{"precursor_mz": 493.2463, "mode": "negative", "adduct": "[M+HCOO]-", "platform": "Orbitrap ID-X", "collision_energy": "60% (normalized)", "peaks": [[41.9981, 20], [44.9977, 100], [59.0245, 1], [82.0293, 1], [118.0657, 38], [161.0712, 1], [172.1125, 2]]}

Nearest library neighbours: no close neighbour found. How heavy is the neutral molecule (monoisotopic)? 448.2474. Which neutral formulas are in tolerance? C26H32N4O3 (+1.5 ppm), C16H39ClFN6O3P (-2.9 ppm), C17H38ClFN4O6 (+3.8 ppm); 58 CHNOPSFCl formulas within 5 ppm. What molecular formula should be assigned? C26H32N4O3. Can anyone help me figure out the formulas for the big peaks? 118.0657 C8H8N-; 41.9981 CNO-. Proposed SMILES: CC(NC(=O)N1CC(c2ccccc2)C2COCCC21)c1ccc(NC(=O)NC2CC2)cc1.
